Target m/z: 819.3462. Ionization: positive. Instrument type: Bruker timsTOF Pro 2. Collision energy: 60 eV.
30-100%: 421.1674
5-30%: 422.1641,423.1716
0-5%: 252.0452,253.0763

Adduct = [2M+Na]+
Neutral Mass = 398.1776
Formula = C21H26N4O2S
Rdbe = 11
